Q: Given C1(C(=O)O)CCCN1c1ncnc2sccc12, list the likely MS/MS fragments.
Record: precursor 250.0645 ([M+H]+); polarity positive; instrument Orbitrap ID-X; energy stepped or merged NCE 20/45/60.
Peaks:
- intense: 206.075, 250.064
- moderate: 137.017, 150.024, 164.028, 176.028, 177.035, 204.059
